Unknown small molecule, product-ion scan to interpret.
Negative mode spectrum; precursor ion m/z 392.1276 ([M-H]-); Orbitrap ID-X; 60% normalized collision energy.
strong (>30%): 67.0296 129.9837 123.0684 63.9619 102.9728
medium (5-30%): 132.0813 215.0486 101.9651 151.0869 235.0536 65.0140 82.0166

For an [M-H]- ion, the uncharged species has mass 392.1276 + 1.0073 = 393.1349 Da.
Within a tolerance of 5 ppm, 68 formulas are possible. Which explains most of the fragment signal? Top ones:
C12H24N7O4PS +0.2 ppm, 100%
C13H24ClN7O3S -0.3 ppm, 100%
C18H23N3O5S -2.5 ppm, 100%
Parsimony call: C18H23N3O5S (-2.5 ppm, RDBE 9) beats C12H24N7O4PS, which covers the fragments equally but needs more heteroatom kinds.
Explaining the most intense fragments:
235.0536 C11H11N2O2S-, loss of C7H11NO3
215.0486 C8H11N2O3S-, loss of C10H11NO2
151.0869 C8H11N2O-, loss of C10H11NO4S
132.0813 C9H10N-, loss of C9H12N2O5S
129.9837 C3H2N2O2S-, loss of C15H20NO3
123.0684 C7H9NO-, loss of C11H13N2O4S
67.0296 C3H3N2-, loss of C15H19NO5S
65.0140 C3HN2-, loss of C15H21NO5S
63.9619 O2S-, loss of C18H22N3O3
Substructure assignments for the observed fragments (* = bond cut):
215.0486 *S(=O)(=O)c1cnn(C2CCOCC2)c1
151.0869 *c1cnn(C2CCOCC2)c1
132.0813 *CCc1cccc(N(*)C)c1
129.9837 *n1cc(S(*)(=O)=O)cn1
Annotation: CN(c1cccc(CCC(=O)O)c1)S(=O)(=O)c1cnn(C2CCOCC2)c1, C18H23N3O5S
